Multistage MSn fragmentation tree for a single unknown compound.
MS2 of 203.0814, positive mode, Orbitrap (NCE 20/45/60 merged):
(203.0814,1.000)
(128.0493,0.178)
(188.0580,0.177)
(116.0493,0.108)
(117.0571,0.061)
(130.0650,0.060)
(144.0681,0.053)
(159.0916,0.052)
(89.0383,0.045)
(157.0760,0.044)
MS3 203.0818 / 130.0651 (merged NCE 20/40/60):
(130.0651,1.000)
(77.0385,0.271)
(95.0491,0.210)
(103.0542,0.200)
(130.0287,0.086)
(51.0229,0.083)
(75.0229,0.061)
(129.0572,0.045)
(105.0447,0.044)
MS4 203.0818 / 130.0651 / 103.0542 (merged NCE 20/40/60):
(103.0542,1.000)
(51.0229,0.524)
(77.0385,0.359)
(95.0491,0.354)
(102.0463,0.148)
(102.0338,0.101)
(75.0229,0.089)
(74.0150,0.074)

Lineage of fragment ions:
C11H11N2O2+, minus C2H3NO2 gives C9H8N+, minus CHN gives C8H7+
Question: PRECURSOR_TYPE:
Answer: [M+H]+
Question: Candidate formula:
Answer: C11H10N2O2
Question: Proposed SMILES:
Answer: CNc1cc(C(=O)O)c2ccccc2n1
